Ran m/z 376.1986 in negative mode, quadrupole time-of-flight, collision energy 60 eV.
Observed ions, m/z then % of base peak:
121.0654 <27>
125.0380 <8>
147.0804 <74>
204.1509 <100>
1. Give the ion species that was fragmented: [M+HCOO]-
2. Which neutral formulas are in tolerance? C17H25N5O2 (-1.3 ppm), C12H28F3N5S (-4.1 ppm), C9H26FN7O5 (+7.4 ppm); 15 CHNOPSFCl formulas within 10 ppm
3. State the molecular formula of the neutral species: C17H25N5O2
4. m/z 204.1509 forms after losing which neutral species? C6H8N2O4
5. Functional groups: lactam, urea, pyridine, piperidine
6. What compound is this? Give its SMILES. Cc1cc(NC(=O)NC2CNC(=O)C2)cnc1N1CCCCC1C
7. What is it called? 1-[5-methyl-6-(2-methylpiperidin-1-yl)pyridin-3-yl]-3-(5-oxopyrrolidin-3-yl)urea
